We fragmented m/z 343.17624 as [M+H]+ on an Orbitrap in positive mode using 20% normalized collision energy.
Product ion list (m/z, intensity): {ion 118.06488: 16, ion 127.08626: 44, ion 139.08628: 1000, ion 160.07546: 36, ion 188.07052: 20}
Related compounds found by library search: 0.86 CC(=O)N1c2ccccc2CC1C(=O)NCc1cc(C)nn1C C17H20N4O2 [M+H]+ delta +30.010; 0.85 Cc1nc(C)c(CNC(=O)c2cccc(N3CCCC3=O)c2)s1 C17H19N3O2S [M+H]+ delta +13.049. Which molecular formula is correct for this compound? C18H22N4O3. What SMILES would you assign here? COCCn1cc(CNC(=O)C2Cc3ccccc3N2C(C)=O)cn1.
